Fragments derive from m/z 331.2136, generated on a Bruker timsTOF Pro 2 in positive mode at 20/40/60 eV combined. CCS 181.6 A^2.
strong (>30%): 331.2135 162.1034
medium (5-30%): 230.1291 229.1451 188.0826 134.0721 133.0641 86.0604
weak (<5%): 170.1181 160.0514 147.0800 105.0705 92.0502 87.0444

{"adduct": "[M+H]+", "formula": "C18H26N4O2", "name": "4-(2,2-dimethylpropanamido)-N-(1-ethyl-1H-1,3-benzodiazol-2-yl)butanamide", "smiles": "CCn1c(NC(=O)CCCNC(=O)C(C)(C)C)nc2ccccc21"}
